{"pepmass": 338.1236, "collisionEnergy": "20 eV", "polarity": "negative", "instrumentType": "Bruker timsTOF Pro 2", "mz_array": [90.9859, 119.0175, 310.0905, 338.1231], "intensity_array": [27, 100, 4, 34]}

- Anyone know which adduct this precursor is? [M-H]-
- Possible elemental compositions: C17H22FNO3S (+1.3 ppm), C12H17F4N5O2 (-2.8 ppm), C12H23ClFN5OS (+3.8 ppm), C17H19F2NO4 (+7.8 ppm); 50 CHNOPSFCl formulas within 10 ppm
- Provide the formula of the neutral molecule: C17H22FNO3S
- Fragment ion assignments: 310.0905 C15H17FNO3S-; 119.0175 C4H7O2S-; 90.9859 C2H3O2S-
- What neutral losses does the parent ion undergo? C2H4 (ethylene) to 310.0905
- Structure, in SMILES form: S1(=O)(=O)CCCC1C(=O)NCC1(c2ccc(F)cc2)CCCC1
